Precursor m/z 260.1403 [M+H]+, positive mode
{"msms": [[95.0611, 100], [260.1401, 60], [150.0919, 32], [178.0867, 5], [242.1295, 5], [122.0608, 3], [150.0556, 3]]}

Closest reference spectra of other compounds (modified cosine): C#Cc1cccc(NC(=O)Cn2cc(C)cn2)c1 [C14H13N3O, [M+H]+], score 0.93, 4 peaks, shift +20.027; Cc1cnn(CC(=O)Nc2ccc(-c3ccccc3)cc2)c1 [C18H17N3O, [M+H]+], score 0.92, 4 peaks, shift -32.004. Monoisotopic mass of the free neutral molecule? 259.1321. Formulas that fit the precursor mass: C14H17N3O2 (+3.7 ppm), C8H19F2N3O4 (-5.2 ppm), C9H17F4N3O (+8.7 ppm); 13 CHNOPSFCl formulas within 10 ppm. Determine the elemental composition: C14H17N3O2. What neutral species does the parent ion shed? H2O (water) to 242.1295. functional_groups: amide; benzene ring; pyrazole. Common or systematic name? N-(3-ethoxyphenyl)-2-(4-methyl-1H-pyrazol-1-yl)acetamide. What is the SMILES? n1(CC(=O)Nc2cccc(OCC)c2)cc(C)cn1. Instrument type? Bruker timsTOF Pro 2. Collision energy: 20 eV.
